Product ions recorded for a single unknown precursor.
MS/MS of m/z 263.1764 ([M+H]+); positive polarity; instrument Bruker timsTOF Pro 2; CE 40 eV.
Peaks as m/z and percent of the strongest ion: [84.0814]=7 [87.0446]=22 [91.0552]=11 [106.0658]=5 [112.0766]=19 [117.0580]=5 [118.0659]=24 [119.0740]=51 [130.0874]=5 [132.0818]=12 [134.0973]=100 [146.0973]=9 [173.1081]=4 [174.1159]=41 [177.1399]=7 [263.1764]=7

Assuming [M+H]+, subtracting the adduct gives 263.1764 - 1.0073 = 262.1691 Da for the neutral.
Only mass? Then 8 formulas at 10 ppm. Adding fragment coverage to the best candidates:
C12H23FN2O3 -0.6 ppm, 17%
C15H22N2O2 +3.8 ppm, 100%
C8H19FN8O +9.7 ppm, 79%
In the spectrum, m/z 130.0874 is attributed to C6H12NO2+ from C15H22N2O2, which C8H19FN8O cannot reproduce.
C15H22N2O2 accounts for the largest share of fragment intensity and is selected (+3.8 ppm, RDBE 6).
What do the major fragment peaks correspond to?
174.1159 C11H14N2+, loss of C4H9O2
146.0973 C10H12N+, loss of C5H11NO2
134.0973 C9H12N+, loss of C6H11NO2
132.0818 C9H10N+, loss of C6H13NO2
119.0740 C8H9N+, loss of C7H14NO2
118.0659 C8H8N+, loss of C7H15NO2
112.0766 C6H10NO+, loss of C9H13NO
91.0552 C7H7+, loss of C8H16N2O2
87.0446 C4H7O2+, loss of C11H16N2
Each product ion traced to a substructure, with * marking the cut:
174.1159 *N1CCN(c2ccccc2C)CC1
91.0552 *c1ccccc1C
87.0446 *CCCC(=O)O
Structure: Cc1ccccc1N1CCN(CCCC(=O)O)CC1 (C15H22N2O2).
